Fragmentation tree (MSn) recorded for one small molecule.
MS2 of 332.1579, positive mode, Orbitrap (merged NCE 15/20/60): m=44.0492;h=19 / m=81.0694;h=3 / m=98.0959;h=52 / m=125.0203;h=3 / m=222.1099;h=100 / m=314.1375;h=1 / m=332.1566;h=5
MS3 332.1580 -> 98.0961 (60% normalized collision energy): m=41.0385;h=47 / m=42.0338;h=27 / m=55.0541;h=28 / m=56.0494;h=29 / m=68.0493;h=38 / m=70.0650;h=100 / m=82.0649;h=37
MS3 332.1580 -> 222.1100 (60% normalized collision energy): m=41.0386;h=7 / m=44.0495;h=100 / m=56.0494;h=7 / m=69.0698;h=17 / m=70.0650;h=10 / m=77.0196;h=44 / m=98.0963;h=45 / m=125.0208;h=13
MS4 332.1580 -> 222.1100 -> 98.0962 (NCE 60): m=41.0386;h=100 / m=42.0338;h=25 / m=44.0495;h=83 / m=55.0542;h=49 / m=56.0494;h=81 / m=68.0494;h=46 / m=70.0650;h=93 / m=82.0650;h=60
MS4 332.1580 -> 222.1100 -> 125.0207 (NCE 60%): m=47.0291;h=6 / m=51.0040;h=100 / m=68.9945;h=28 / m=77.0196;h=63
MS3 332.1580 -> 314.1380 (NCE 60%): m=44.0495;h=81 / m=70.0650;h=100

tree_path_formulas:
C15H21F3N3O2+ -(C9H9F3N2O2)-> C6H12N+
C15H21F3N3O2+ -(C5H6N2O)-> C10H15F3NO+ -(C4H3F3O)-> C6H12N+
C15H21F3N3O2+ -(C5H6N2O)-> C10H15F3NO+ -(C6H11N)-> C4H4F3O+
Adduct: [M+H]+
Formula: C15H20F3N3O2
Smiles: Cc1cnc(OCC2CCCN(C(=O)CCC(F)(F)F)C2)nc1
